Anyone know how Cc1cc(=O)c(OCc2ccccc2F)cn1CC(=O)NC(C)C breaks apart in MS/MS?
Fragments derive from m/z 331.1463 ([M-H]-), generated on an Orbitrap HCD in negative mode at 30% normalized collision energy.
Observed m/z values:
108.0448 3
122.0241 5
123.0319 9
136.0396 3
137.0474 100
139.0267 2
143.0495 17
210.0551 2
211.0630 4
222.0999 2
226.0863 5
231.0691 20
232.0768 3
246.0925 11
331.1454 3
